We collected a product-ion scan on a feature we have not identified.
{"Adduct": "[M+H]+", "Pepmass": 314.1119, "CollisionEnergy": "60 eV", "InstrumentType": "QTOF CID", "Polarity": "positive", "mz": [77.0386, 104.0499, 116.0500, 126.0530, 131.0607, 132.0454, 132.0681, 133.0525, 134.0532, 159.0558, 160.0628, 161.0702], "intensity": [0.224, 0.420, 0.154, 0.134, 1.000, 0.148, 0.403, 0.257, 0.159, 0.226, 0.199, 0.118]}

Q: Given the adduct [M+H]+, what is the neutral mass? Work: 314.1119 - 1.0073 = 313.1046 Da.
Taking C14H14F3N3O2 from the 46 candidates at 10 ppm (+2.6 ppm error, RDBE 8).
MS2 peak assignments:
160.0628 C9H8N2O+, loss of C5H7F3NO
159.0558 C9H7N2O+, loss of C5H8F3NO
133.0525 C8H7NO+, loss of C6H8F3N2O
132.0681 C8H8N2+, loss of C6H7F3NO2
132.0454 C5H7FNO2+, loss of C9H8F2N2
131.0607 C8H7N2+, loss of C6H8F3NO2
126.0530 C4H7F3N+, loss of C10H8N2O2
116.0500 C8H6N+, loss of C6H9F3N2O2
77.0386 C6H5+, loss of C8H10F3N3O2; phenyl
Annotation: CN(CC(F)(F)F)C(=O)COc1ccc(-n2cccn2)cc1, C14H14F3N3O2
Exact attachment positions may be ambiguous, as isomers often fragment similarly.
